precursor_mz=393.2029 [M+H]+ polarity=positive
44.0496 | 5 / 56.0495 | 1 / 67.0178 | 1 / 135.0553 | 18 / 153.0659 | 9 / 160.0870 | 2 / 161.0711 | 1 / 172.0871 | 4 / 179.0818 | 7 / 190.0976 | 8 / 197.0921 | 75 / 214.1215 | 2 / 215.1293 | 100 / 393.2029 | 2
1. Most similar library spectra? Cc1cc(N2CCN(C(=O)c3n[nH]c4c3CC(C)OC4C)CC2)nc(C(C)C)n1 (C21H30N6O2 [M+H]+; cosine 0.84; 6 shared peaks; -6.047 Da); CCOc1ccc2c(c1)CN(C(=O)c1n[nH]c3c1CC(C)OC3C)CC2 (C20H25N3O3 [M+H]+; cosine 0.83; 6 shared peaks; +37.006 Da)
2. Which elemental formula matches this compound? C21H24N6O2
3. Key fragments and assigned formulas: 215.1293 C12H15N4+; 190.0976 C10H12N3O+; 179.0818 C9H11N2O2+; 172.0871 C10H10N3+; 153.0659 C7H9N2O2+; 135.0553 C7H7N2O+; 44.0496 C2H6N+
4. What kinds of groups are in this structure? amide, benzene ring, pyrazole
5. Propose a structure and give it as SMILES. CC1Cc2c(C(=O)N3CCn4c(Cc5ccccc5)nnc4C3)n[nH]c2C(C)O1
6. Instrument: Orbitrap ID-X
7. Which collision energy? NCE 45%
